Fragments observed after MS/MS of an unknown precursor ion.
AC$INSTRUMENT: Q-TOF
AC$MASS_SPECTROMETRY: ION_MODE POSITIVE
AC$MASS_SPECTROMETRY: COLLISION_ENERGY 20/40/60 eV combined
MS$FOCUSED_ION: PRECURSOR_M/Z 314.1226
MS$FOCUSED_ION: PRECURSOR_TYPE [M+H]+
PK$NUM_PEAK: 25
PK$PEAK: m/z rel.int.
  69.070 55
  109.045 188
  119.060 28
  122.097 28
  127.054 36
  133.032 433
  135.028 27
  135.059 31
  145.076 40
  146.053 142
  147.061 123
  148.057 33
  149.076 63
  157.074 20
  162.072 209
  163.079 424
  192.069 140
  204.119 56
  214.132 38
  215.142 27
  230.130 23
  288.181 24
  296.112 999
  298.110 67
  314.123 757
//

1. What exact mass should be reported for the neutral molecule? 313.1148
2. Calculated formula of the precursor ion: C15H21FNO3S+
3. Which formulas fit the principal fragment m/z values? 296.112 C15H19FNO2S+; 162.072 C10H9FN+; 146.053 C10H7F+; 133.032 C5H9O2S+; 109.045 C7H6F+
4. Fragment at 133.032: C5H9O2S+
5. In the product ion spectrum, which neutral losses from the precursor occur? H2O (water) to 296.112
6. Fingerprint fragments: 109.045 = fluorobenzyl
7. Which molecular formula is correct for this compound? C15H20FNO3S
8. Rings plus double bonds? 6
9. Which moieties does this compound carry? alcohol; tertiary amine; benzene ring; pyrrolidine; aryl fluoride
10. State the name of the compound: 3-{[2-(4-fluorophenyl)-4-hydroxypyrrolidin-1-yl]methyl}-1lambda6-thiolane-1,1-dione
11. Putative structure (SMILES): O=S1(=O)CCC(CN2CC(O)CC2c2ccc(F)cc2)C1
